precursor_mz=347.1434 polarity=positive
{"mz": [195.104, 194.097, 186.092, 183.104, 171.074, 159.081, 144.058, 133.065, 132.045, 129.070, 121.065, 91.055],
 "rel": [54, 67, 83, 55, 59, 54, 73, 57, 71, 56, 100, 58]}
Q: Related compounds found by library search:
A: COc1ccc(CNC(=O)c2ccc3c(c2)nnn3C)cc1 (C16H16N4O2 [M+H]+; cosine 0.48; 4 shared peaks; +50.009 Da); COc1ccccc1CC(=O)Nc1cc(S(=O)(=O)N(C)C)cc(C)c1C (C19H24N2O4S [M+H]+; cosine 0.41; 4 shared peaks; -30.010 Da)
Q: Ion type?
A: [M+H]+
Q: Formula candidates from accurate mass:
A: C15H20F6O2 (-1.8 ppm), C14H21F2N4O2P (-2.6 ppm), C18H22N2O3S (+2.9 ppm), C15H24ClFN4S (-9.5 ppm); 79 CHNOPSFCl formulas within 10 ppm
Q: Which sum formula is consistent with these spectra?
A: C18H22N2O3S
Q: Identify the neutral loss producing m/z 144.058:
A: C8H15N2O2S
Q: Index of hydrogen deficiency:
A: 9
Q: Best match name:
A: 3-(methanesulfinylmethyl)-5-[2-(4-methoxyphenyl)spiro[3.3]heptan-2-yl]-1,2,4-oxadiazole
Q: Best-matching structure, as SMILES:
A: COc1ccc(C2(c3nc(CS(C)=O)no3)CC3(CCC3)C2)cc1
Q: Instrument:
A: Bruker timsTOF Pro 2
Q: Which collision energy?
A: 60 eV
Q: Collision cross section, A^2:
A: 181.6
